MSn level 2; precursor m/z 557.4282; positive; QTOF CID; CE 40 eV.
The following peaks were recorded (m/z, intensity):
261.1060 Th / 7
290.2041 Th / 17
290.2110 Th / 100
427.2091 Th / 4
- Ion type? [2M+Na]+
- What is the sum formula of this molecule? C16H29NO2
